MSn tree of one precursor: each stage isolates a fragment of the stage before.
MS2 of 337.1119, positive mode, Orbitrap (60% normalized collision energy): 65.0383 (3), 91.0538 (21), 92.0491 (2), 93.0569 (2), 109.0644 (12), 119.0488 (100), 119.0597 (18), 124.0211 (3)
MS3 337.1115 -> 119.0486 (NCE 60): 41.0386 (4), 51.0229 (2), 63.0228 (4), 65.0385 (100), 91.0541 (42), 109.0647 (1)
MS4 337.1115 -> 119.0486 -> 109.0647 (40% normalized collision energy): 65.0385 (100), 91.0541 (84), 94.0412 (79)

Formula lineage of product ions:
C18H17N4OS+ -(C10H10N4S)-> C8H7O+
{"adduct": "[M+H]+", "formula": "C18H16N4OS", "smiles": "c1(CSc2ccc(NC(=O)c3ccc(C)cc3)nn2)cccnc1"}
